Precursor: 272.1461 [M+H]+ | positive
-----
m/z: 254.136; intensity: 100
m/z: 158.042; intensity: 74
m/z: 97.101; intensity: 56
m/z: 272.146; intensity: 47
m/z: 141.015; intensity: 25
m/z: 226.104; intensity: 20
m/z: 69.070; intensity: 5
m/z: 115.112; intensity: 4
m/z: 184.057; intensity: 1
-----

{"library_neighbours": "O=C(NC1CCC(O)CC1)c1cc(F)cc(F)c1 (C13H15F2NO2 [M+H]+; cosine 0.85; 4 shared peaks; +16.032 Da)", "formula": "C14H19F2NO2", "smiles": "CC(C)(C)C(CCO)NC(=O)c1ccc(F)c(F)c1", "instrument": "Bruker timsTOF Pro 2", "collision_energy": "20 eV", "ccs": "160.4"}
